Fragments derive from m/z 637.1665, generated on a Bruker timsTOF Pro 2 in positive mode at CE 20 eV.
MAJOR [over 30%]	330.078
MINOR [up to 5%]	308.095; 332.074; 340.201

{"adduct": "[2M+Na]+", "formula": "C15H17NO4S"}
